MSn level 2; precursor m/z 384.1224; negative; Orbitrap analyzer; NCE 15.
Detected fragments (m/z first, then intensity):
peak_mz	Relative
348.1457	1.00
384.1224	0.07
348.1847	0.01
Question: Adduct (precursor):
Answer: [M+Cl]-
Question: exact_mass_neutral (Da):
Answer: 349.1539
Question: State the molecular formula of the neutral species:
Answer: C19H19N5O2
Question: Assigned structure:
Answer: CC(C)C(=O)Nc1cccc(NC(=O)c2cccc(-c3ncn[nH]3)c2)c1
